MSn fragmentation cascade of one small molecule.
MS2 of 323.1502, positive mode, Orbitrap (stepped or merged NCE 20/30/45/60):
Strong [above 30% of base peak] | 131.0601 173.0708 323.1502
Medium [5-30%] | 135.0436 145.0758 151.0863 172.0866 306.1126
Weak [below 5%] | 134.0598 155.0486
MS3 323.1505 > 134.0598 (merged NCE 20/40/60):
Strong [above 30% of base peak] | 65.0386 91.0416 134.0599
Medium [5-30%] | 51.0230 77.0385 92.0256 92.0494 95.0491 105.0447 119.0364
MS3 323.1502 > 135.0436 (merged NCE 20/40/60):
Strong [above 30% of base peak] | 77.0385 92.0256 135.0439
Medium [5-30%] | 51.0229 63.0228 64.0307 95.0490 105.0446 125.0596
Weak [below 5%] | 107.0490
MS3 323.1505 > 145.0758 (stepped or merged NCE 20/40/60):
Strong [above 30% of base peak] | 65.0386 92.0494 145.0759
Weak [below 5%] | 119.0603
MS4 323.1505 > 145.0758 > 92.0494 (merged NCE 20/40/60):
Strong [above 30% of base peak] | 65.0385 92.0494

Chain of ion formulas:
C18H19N4O2+ -(C10H11N3O)-> C8H8NO+
C18H19N4O2+ -(C9H10N2O2)-> C9H9N2+ -(C3H3N)-> C6H6N+
Question: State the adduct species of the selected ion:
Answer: [M+H]+
Question: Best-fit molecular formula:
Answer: C18H18N4O2
Question: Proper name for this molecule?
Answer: 3-(1H-benzimidazol-2-yl)-N'-(4-methoxybenzylidene)propanohydrazide
Question: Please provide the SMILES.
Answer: COc1ccc(C=NNC(=O)CCc2nc3ccccc3[nH]2)cc1
